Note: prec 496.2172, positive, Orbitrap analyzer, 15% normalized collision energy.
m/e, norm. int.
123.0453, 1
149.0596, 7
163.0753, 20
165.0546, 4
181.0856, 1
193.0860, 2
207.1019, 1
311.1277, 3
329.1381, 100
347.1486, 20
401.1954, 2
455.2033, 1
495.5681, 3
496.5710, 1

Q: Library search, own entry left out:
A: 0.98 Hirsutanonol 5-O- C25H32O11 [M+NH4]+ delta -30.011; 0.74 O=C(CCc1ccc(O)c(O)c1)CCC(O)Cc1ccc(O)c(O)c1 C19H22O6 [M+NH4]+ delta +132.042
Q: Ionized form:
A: [M+NH4]+
Q: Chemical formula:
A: C24H30O10
Q: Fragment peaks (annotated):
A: 347.1486 C19H23O6+; 329.1381 C19H21O5+; 163.0753 C10H11O2+
Q: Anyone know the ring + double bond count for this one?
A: 10
Q: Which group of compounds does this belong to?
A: Phenylpropanoids and polyketides > Diarylheptanoids > Linear diarylheptanoids
Q: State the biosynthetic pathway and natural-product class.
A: Shikimates and Phenylpropanoids / Diarylheptanoids / Linear diarylheptanoids
Q: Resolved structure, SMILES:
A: O=C(CCc1ccc(O)c(O)c1)CC(CCc1ccc(O)c(O)c1)OC1OCC(O)C(O)C1O
Q: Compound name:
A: Oregonin
Q: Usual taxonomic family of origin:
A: Betulaceae
